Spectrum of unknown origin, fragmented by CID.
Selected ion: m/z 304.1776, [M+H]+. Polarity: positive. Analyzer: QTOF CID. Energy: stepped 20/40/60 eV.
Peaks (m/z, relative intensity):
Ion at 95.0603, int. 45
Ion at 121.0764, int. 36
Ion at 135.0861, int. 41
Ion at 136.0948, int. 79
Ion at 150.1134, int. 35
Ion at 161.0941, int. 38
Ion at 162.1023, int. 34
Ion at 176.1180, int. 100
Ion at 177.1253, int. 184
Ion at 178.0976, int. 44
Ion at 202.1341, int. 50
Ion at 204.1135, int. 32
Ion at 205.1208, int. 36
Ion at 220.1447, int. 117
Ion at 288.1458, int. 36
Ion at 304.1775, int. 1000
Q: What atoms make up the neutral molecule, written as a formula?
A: C15H21N5O2
Q: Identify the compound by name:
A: (3S,5R)-1-(2-tert-butylpyrimidin-4-yl)-5-(3-methyl-1,2,4-oxadiazol-5-yl)pyrrolidin-3-ol
Q: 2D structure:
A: Cc1noc(C2CC(O)CN2c2ccnc(C(C)(C)C)n2)n1
